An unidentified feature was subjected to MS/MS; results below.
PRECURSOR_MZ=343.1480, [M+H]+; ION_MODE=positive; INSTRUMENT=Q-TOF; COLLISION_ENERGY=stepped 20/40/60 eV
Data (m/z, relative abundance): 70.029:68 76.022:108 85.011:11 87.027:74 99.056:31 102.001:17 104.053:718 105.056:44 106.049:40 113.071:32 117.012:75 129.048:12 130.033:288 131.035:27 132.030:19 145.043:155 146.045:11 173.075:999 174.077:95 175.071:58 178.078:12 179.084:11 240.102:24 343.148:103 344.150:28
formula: C19H22N2O2S
smiles: O=C(NCCOc1ccccc1-c1ccccc1)N1CCSCC1
